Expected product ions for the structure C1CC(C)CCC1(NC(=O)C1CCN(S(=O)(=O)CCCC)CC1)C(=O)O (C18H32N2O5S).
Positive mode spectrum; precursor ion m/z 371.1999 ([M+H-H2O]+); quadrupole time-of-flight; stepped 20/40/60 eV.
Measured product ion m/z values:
84.081	14
95.086	16
112.113	100
150.059	14
204.106	18
232.101	11
343.206	55
CCS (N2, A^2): 186.3
